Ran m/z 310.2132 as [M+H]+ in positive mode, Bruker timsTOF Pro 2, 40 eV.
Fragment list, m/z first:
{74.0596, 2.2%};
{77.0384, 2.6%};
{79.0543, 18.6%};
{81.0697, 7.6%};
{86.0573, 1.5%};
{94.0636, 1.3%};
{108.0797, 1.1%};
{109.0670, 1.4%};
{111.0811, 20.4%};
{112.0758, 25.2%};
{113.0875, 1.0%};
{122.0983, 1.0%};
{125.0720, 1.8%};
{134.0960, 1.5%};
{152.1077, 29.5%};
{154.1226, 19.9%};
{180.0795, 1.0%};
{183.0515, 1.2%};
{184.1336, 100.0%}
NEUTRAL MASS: 309.2052
PRECURSOR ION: C16H28N3O3+
FRAGMENTS: 184.1336 C10H18NO2+; 152.1077 C9H14NO+; 112.0758 C6H10NO+
FORMULA: C16H27N3O3
RDBE: 5
GROUPS: methoxy, tertiary amine, morpholine
SMILES: COC1CCC2OCCN(Cc3nc(CC(C)C)no3)C2C1
